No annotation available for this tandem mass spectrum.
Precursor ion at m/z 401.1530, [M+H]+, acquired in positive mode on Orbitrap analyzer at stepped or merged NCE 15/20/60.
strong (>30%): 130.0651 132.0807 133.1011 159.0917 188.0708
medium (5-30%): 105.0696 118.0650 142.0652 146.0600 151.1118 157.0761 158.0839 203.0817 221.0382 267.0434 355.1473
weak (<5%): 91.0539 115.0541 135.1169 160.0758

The [M+H]+ assignment implies a neutral mass of 401.1530 - 1.0073 = 400.1457 Da.
Elemental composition C21H24N2O4S (+0.1 ppm, RDBE 11), picked from 77 formulas within 5 ppm.
Taking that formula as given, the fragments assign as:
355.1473 C20H23N2O2S+, loss of formic acid (or H2O + CO) (CH2O2)
221.0382 C10H9N2O2S+, loss of C11H16O2
203.0817 C11H11N2O2+, loss of C10H14O2S
188.0708 C11H10NO2+, loss of C10H15NO2S
159.0917 C10H11N2+, loss of C11H14O4S; tryptophan immonium
158.0839 C10H10N2+, loss of C11H15O4S
133.1011 C10H13+, loss of C11H12N2O4S
132.0807 C9H10N+, loss of C12H15NO4S
130.0651 C9H8N+, loss of C12H17NO4S; indolylmethyl (quinolinium)
The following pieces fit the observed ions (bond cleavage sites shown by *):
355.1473 *C(Cc1c[nH]c2ccccc12)NS(=O)(=O)c1c(C)c(C)cc(C)c1C
221.0382 *C(Cc1c[nH]c2ccccc12)NS(*)(=O)=O
203.0817 *NC(Cc1c[nH]c2ccccc12)C(=O)O
188.0708 *C(Cc1c[nH]c2ccccc12)C(=O)O
So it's C(c1c[nH]c2ccccc12)C(NS(=O)(=O)c1c(C)c(C)cc(C)c1C)C(=O)O, which fits C21H24N2O4S.
What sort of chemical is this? Benzene and substituted derivatives / Benzenesulfonamides
